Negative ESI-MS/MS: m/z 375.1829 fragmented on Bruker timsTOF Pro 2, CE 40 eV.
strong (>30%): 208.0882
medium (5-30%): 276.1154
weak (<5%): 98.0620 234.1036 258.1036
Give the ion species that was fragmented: [M-H]-
Neutral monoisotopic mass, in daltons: 376.1899
Precursor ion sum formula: C22H23N4O2-
Exercise: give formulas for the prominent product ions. 276.1154 C17H14N3O-, 208.0882 C13H10N3-
Interpret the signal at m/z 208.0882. C13H10N3-
Loss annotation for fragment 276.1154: C5H9NO
What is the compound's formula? C22H24N4O2
Rings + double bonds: 13
Which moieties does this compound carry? amide, lactam, benzene ring, imidazole
SMILES: CC(CC(=O)Nc1ccccc1-c1nc2ccccc2[nH]1)N1CCCCC1=O
